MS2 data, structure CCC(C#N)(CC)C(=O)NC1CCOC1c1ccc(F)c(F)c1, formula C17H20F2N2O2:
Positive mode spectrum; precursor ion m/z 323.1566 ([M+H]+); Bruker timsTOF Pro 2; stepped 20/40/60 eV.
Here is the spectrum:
strong (>30%): 127.036 [C7H5F2+] 165.052 [C10H7F2+] 183.062 [C10H9F2O+] 305.147 [C17H19F2N2O+]
medium (5-30%): 96.082 [C6H10N+] 141.015 [C7H3F2O+] 141.103 [C7H13N2O+] 145.045 [C10H6F+] 153.051 [C9H7F2+] 164.044 [C10H6F2+] 181.071 [C10H9F2N+] 182.079 [C10H10F2N+] 277.116 [C15H15F2N2O+] 293.147 [C16H19F2N2O+] 323.157 [C17H21F2N2O2+]
weak (<5%): 133.045 [C9H6F+]
CCS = 174.5
